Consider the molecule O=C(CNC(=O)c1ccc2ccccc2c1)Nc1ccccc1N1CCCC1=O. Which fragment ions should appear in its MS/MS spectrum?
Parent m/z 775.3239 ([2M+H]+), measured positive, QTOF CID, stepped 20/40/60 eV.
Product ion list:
DOMINANT (>30%): 388.167 [C23H22N3O3+] 177.103 [C10H13N2O+] | INTERMEDIATE (5-30%): 212.071 [C13H10NO2+] 155.050 [C11H7O+] | MINOR (<5%): 178.098 [C9H12N3O+] 159.094
Ion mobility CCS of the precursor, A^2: 266.4
